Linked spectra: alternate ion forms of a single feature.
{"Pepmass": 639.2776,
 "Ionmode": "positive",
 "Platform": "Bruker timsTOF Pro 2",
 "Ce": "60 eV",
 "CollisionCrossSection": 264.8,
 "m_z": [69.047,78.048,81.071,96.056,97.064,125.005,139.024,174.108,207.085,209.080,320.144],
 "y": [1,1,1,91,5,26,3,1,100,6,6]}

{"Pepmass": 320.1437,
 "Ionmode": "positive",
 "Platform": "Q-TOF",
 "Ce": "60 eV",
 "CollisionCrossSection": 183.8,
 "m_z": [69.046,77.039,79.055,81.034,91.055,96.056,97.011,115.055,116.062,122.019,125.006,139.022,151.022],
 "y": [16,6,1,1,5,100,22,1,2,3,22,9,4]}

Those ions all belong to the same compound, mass 319.1352 from 639.2776 as [2M+H]+; 319.1364 from 320.1437 as [M+H]+.
formula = C16H21N3O2S
fragments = from the [2M+H]+ precursor, 207.085 C12H15OS+, 125.005 C6H5OS+, 96.056 C4H6N3+
smiles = Cn1ncc(CS(=O)(=O)c2ccc(C3CCCCC3)cc2)n1
name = 4-[(4-cyclohexylbenzenesulfonyl)methyl]-2-methyl-2H-1,2,3-triazole
